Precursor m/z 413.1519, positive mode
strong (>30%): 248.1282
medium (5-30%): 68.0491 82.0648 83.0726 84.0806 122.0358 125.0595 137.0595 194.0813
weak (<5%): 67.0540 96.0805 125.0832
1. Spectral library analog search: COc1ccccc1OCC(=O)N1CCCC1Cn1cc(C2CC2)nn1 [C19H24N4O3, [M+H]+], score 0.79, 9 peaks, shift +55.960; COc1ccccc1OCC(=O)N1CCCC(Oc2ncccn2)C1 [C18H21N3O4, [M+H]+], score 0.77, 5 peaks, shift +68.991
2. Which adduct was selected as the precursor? [M+H]+
3. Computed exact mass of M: 412.1457
4. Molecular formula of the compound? C22H24N2O4S
5. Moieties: amide, methoxy, benzene ring, piperidine, thiazole
6. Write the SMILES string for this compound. COc1ccccc1OCC(=O)N1CCC(Oc2nc3c(C)cccc3s2)CC1
7. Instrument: Orbitrap ID-X
8. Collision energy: NCE 15/20/60 merged
